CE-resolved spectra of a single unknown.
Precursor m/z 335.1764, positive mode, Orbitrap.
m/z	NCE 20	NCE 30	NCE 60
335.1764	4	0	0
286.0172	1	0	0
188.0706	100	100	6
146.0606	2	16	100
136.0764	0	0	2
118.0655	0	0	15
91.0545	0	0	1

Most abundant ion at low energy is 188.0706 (C11H10NO2+); at high energy it is 146.0606 (C9H8NO+).
{"adduct": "[M+H-H2O]+", "formula": "C21H24N2O3", "smiles": "CC(=O)N1CCc2cc(C(=O)NCC(O)c3cc(C)cc(C)c3)ccc21"}
